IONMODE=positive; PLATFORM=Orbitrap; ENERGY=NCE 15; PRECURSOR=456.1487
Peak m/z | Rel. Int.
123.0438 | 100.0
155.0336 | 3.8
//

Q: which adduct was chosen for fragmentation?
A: [M+NH4]+
Q: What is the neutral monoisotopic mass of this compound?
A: 438.1162
Q: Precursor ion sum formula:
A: C20H26NO11+
Q: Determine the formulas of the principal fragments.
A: 155.0336 C7H7O4+, 123.0438 C7H7O2+
Q: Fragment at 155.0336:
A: C7H7O4+
Q: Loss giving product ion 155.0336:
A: C13H19NO7
Q: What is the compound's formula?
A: C20H22O11
Q: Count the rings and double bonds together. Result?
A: 10
Q: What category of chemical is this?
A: Carbohydrates and carbohydrate conjugates
Q: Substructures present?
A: ester, phenol, alcohol, glycoside, benzene ring
Q: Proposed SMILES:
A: O=C(OCc1ccc(OC2OC(CO)C(O)C(O)C2O)c(O)c1)c1ccc(O)c(O)c1
Q: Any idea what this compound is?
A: Oreganol
